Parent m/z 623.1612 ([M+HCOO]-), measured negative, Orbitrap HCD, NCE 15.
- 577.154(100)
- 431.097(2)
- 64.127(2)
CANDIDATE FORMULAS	C27H30O14 (-1.0 ppm), C15H34Cl2F2N8O7S (+2.4 ppm), C19H37Cl2N6O6PS (+3.5 ppm); 400 CHNOPSFCl formulas within 5 ppm
FORMULA	C27H30O14
FRAGMENTS	577.154 C27H29O14-
NEUTRAL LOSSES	CH2O2 (formic acid from the adduct) to 577.154
CLASS	Phenylpropanoids and polyketides > Flavonoids > Flavonoid glycosides
NP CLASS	Shikimates and Phenylpropanoids; Flavonoids; Flavonols
GROUPS	phenol; alcohol; glycoside; benzene ring
NAME	Kaempferitrin
SMILES	CC1OC(Oc2cc(O)c3c(=O)c(OC4OC(C)C(O)C(O)C4O)c(-c4ccc(O)cc4)oc3c2)C(O)C(O)C1O
REPORTED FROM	Arabidopsis thaliana, Chenopodiastrum murale, Justicia spicigera, Humulus lupulus and 33 more
